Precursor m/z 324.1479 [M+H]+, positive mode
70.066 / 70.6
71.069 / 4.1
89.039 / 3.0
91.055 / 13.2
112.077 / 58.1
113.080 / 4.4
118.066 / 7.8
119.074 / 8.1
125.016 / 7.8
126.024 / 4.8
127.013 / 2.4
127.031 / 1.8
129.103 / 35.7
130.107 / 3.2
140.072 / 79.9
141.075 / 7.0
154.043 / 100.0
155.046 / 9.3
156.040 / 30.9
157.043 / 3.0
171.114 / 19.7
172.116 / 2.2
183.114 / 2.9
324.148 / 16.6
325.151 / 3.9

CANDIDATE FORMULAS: C16H22ClN3O2 (+1.8 ppm), C13H22FNO7 (+8.0 ppm), C9H21N7O4S (+9.4 ppm); 35 CHNOPSFCl formulas within 10 ppm
FORMULA: C16H22ClN3O2
FRAGMENTS: 171.114 C8H15N2O2+, 154.043 C8H9ClN+, 140.072 C7H10NO2+, 129.103 C6H13N2O+, 119.074 C8H9N+, 112.077 C6H10NO+, 91.055 C7H7+, 70.066 C4H8N+
DIAGNOSTIC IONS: 125.016 = chlorobenzyl; 70.066 = pyrrolinium (proline/pyrrolidine immonium)
SMILES: CNC(=O)C1CCCN1C(=O)CCNc1ccc(C)c(Cl)c1
INSTRUMENT: Bruker timsTOF Pro 2
COLLISION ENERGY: 20/40/60 eV combined
CCS: 177.2
